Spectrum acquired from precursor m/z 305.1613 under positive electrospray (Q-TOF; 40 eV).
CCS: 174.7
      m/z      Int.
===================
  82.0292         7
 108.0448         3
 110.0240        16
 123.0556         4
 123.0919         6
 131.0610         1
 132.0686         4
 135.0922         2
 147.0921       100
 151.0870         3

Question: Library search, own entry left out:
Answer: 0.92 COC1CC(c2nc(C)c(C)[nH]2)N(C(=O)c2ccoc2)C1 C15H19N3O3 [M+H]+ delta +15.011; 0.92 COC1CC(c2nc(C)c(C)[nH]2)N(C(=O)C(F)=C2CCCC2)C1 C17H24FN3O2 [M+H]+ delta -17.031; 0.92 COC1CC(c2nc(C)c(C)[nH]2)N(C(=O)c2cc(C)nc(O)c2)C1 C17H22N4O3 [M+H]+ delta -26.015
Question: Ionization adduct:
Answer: [M+H]+
Question: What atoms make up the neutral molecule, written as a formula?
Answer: C15H20N4O3
Question: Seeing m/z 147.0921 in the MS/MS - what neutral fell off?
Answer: C6H10N2O3
Question: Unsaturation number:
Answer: 8
Question: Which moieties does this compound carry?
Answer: amide, methoxy, pyrrolidine, imidazole
Question: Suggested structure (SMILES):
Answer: COC1CC(c2nc(C)c(C)[nH]2)N(C(=O)c2ocnc2C)C1
